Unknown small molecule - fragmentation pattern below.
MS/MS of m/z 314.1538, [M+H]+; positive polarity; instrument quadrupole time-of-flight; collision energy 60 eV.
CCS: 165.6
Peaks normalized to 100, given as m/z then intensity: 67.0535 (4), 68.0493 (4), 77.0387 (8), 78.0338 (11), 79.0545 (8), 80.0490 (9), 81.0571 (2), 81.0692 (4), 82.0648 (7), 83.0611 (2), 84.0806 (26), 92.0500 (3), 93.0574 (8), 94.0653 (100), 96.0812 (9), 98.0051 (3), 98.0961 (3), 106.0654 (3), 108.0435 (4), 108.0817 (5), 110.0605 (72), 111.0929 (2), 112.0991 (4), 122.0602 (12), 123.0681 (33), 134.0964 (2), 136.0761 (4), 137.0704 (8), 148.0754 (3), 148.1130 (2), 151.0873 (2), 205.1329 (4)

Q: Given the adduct [M+H]+, what is the neutral mass? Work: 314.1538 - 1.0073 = 313.1465 Da.
Even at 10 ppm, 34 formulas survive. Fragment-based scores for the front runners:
C12H17F2N7O +0.8 ppm, 99%
C14H23N3O3S +1.6 ppm, 100%
C16H24ClNO3 +6.6 ppm, 95%
C15H24NO4P +7.1 ppm, 95%
C14H20FN3O4 +8.7 ppm, 99%
Fragment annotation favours C14H23N3O3S, with a +1.6 ppm error and RDBE of 5.
Major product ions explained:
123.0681 C7H9NO+, loss of C7H15N2O2S
122.0602 C7H8NO+, loss of C7H16N2O2S
110.0605 C6H8NO+, loss of C8H16N2O2S
96.0812 C6H10N+, loss of C8H14N2O3S
94.0653 C6H8N+, loss of C8H16N2O3S
84.0806 C5H10N+, loss of C9H14N2O3S; tetrahydropyridinium (piperidine type)
78.0338 C5H4N+, loss of C9H20N2O3S
Bond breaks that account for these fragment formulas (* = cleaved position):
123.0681 *Cc1ccn(C)c(=O)c1
122.0602 *Cc1ccn(C)c(=O)c1
110.0605 *c1ccn(C)c(=O)c1
84.0806 *C1CCCCN1*
Output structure c1cn(C)c(=O)cc1CN1CCCCC1CNS(C)(=O)=O, formula C14H23N3O3S.
